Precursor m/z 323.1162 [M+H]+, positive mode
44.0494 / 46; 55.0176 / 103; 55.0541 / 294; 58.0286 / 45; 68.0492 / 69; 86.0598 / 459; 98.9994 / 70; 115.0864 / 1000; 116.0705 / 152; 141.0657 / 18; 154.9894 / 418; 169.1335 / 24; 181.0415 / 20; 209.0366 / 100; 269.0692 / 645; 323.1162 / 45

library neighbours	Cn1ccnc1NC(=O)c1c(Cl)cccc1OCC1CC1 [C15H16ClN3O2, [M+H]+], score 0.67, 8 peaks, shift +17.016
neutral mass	322.1084
formula	C16H19ClN2O3
fragments	269.0692 C12H14ClN2O3+, 115.0864 C5H11N2O+, 86.0598 C4H8NO+
smiles	CNC(=O)C1CN(C(=O)c2c(Cl)cccc2OCC2CC2)C1
instrument	Orbitrap ID-X
collision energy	stepped or merged NCE 20/30/60
